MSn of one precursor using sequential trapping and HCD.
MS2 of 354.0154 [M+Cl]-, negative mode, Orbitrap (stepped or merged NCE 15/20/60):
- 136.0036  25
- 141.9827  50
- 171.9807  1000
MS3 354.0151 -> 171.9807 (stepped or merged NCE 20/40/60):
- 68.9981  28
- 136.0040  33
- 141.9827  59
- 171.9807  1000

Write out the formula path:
C12H14Cl2NO7- -(C6H11ClO4)-> C6H3ClNO3-
1. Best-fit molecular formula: C12H14ClNO7
2. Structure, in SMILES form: CC1OC(Oc2ccc([N+](=O)[O-])cc2Cl)C(O)C(O)C1O
